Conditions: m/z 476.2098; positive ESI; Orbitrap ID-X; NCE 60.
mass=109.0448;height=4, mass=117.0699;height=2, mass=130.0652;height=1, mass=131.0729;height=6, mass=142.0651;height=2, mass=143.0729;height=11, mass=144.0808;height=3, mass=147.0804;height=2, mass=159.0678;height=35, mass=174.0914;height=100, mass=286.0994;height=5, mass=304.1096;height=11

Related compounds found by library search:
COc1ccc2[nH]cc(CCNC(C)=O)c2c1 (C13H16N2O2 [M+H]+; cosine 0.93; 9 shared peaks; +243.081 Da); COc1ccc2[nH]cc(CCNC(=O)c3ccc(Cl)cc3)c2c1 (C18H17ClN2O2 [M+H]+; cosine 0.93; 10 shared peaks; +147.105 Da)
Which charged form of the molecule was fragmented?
[M+H]+
Predicted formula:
C26H26FN5O3
Write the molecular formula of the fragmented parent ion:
C26H27FN5O3+
Output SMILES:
COc1ccc2[nH]cc(CCNC(=O)c3cc4n(n3)CCCN(Cc3ccc(F)cc3)C4=O)c2c1
